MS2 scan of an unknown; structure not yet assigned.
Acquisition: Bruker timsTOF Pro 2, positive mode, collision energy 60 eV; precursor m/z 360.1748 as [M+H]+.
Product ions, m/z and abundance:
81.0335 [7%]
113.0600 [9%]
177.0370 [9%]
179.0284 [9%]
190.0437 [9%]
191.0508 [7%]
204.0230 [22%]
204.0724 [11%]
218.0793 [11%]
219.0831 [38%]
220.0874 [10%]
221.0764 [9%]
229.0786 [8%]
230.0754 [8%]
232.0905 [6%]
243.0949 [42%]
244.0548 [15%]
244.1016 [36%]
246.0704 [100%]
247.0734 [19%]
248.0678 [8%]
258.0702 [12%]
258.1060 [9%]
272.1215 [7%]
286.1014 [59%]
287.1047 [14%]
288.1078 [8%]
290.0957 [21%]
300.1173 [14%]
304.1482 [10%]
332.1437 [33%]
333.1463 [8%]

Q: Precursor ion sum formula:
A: C19H26N3O2S+
Q: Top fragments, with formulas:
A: 332.1437 C17H22N3O2S+, 290.0957 C14H16N3O2S+, 286.1014 C15H16N3OS+, 246.0704 C12H12N3OS+, 244.1016 C14H16N2S+, 244.0548 C12H10N3OS+, 243.0949 C14H15N2S+, 204.0230 C9H6N3OS+
Q: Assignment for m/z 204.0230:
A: C9H6N3OS+
Q: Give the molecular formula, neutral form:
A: C19H25N3O2S
Q: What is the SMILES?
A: COCCC1(C(=O)Nc2ccc3nc(N4CCCC4)sc3c2)CCC1
